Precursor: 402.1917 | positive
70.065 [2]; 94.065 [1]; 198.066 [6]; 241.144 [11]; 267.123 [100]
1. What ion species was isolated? [M+H]+
2. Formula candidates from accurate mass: C13H29FN5O6P (+1.2 ppm), C23H23N5O2 (-1.9 ppm), C12H25F6N5O3 (-4.3 ppm); 46 CHNOPSFCl formulas within 5 ppm
3. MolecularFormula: C23H23N5O2
4. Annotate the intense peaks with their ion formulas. 267.123 C15H15N4O+; 241.144 C14H17N4+; 198.066 C11H8N3O+
5. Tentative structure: CC(=O)c1cccc(NC(=O)Nc2cccc(-c3ccc(N4CCCC4)nn3)c2)c1
6. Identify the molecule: 3-(3-ACETYLPHENYL)-1-{3-[6-(PYRROLIDIN-1-YL)PYRIDAZIN-3-YL]PHENYL}UREA
7. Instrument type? Orbitrap ID-X
8. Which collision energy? 45% (normalized)
